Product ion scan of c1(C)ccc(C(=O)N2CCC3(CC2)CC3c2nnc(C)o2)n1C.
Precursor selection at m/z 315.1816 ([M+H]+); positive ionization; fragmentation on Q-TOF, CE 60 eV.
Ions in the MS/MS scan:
<5%: 67.0552 [C5H7+],78.0346 [C5H4N+],91.0551 [C7H7+],93.0579 [C6H7N+],149.0714 [C8H9N2O+]
5-30%: 77.0394 [C6H5+],94.0658 [C6H8N+]
>30%: 122.0605 [C7H8NO+]
